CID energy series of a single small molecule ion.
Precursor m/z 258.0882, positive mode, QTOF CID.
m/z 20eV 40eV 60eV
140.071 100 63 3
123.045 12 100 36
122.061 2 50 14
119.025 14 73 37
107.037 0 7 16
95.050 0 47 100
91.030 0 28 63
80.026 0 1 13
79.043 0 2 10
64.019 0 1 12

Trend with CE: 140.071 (C7H10NO2+) dominant early, 95.050 (C6H7O+) dominant late.
1. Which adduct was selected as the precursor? [M+H]+
2. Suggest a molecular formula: C13H11N3O3
3. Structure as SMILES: C(=O)(Nc1cc(OC)ccc1O)c1cc(C#N)c[nH]1
